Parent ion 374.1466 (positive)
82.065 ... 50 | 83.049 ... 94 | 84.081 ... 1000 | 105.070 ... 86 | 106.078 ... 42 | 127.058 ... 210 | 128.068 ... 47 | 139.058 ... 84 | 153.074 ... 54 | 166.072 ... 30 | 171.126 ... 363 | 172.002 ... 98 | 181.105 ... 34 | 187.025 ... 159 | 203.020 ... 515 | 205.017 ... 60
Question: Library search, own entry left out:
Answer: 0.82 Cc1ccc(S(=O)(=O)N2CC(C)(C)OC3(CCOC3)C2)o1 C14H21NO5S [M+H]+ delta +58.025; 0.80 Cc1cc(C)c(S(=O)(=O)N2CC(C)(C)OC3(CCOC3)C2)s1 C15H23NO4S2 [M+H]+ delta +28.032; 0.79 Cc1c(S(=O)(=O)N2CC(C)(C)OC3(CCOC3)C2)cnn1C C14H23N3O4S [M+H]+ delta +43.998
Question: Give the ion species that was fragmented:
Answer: [M+H]+
Question: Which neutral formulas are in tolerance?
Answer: C10H25ClN7O4P (-0.2 ppm), C17H27NO4S2 (+3.1 ppm), C16H30Cl2FNOS (-4.3 ppm), C22H25Cl2N (+7.8 ppm); 86 CHNOPSFCl formulas within 10 ppm
Question: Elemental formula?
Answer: C17H27NO4S2
Question: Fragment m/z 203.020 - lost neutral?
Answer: C9H17NO2
Question: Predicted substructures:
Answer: sulfonamide, morpholine, thiophene
Question: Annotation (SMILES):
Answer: CC1(C)CN(S(=O)(=O)c2ccc(C(C)(C)C)s2)CC2(CCOC2)O1
Question: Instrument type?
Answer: Bruker timsTOF Pro 2
Question: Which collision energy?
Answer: 40 eV
Question: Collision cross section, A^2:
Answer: 184.7
